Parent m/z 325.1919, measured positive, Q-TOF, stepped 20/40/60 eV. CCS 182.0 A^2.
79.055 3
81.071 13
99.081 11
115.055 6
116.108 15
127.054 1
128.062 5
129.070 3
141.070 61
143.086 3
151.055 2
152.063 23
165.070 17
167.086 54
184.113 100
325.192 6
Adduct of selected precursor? [M+H]+. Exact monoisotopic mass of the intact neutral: 324.1838. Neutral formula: C20H24N2O2. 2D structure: O=C(NC1CCCOCC1)NC1CC1c1ccc2ccccc2c1.
